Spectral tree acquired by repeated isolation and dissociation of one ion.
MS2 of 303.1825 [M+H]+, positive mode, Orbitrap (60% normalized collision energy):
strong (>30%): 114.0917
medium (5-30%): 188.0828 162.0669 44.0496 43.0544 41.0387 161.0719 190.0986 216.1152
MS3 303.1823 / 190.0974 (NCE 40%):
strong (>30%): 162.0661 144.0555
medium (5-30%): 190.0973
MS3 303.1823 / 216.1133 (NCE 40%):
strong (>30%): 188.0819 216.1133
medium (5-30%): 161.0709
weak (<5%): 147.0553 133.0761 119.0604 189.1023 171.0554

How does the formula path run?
C16H23N4O2+, minus C6H11NO gives C10H12N3O+
C16H23N4O2+, minus C4H9NO gives C12H14N3O+
Empirical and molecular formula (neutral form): C16H22N4O2. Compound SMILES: CCn1c(=O)c(NCCNC(=O)C(C)C)nc2ccccc21.
